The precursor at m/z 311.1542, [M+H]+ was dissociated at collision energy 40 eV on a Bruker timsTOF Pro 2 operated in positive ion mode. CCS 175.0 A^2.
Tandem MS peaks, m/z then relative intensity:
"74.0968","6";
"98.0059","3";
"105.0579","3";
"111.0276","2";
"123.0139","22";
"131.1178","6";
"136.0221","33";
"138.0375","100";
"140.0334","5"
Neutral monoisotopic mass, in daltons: 310.1463
What's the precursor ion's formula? C14H23N4O2S+
What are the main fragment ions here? 138.0375 C7H8NS+; 136.0221 C7H6NS+; 131.1178 C6H15N2O+; 123.0139 C6H5NS+; 74.0968 C4H12N+
Give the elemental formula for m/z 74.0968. C4H12N+
m/z 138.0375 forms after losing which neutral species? C7H15N3O2
Deduce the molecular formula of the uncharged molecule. C14H22N4O2S
Determine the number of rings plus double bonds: 6
What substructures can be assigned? amide; urea; thiazole
Proposed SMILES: CC(C)CNC(=O)CNC(=O)NC(c1nccs1)C1CC1
Chemical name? 2-({[cyclopropyl(1,3-thiazol-2-yl)methyl]carbamoyl}amino)-N-(2-methylpropyl)acetamide
